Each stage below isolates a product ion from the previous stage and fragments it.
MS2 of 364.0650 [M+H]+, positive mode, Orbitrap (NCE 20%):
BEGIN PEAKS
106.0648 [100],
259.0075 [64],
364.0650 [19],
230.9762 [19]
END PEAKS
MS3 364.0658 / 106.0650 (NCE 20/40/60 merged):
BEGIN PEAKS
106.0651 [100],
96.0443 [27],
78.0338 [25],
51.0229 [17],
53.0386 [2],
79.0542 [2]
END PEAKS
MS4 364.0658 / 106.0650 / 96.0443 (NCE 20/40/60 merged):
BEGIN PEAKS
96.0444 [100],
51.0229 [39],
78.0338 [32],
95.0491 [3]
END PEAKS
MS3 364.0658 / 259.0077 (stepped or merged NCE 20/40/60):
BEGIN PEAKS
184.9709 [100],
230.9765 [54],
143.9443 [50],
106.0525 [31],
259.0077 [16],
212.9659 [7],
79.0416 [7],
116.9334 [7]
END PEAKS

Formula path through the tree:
C16H19BrN3O2+, minus C9H11BrN2O2 gives C7H8N+
C16H19BrN3O2+, minus C7H7N gives C9H12BrN2O2+
From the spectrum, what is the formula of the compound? C16H18BrN3O2
Give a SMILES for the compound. c1(CCN(C)c2ccc(Br)c(C(=O)OCC)n2)ccccn1
